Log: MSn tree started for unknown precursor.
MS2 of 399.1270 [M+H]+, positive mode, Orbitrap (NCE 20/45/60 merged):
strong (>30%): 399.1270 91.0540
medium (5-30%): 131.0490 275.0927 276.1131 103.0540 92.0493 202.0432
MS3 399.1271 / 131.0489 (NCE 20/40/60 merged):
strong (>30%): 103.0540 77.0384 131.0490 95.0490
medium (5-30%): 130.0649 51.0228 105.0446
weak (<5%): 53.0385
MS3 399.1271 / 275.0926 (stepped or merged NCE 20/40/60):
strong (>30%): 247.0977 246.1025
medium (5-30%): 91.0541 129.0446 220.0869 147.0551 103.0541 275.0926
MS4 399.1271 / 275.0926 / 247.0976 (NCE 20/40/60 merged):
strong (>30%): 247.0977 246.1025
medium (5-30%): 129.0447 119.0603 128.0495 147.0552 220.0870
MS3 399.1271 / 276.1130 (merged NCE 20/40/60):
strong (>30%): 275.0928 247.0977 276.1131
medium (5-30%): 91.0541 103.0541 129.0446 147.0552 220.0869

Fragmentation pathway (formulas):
C23H19N4OS+, minus C14H12N4S gives C9H7O+
C23H19N4OS+, minus C6H5NS gives C17H14N3O+
- So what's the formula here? C23H18N4OS
- Give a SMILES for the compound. O=C1C(Cc2ccccc2)N=C2c3ccccc3N=C(SCc3ccncc3)N12
